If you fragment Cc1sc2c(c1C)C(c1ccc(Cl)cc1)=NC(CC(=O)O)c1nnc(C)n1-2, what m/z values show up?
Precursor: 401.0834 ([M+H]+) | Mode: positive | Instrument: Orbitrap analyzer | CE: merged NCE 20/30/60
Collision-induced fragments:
m=84.0555 h=23 [C3H6N3+]
m=137.0152 h=16
m=162.0373 h=16 [C9H8NS+]
m=218.0750 h=23 [C11H12N3S+]
m=238.0567 h=45
m=273.0259 h=17
m=274.0459 h=90 [C15H13ClNS+]
m=289.0572 h=18
m=341.0627 h=33 [C17H14ClN4S+]
m=342.0704 h=25
m=383.0735 h=42 [C19H16ClN4OS+]
m=401.0840 h=100 [C19H18ClN4O2S+]
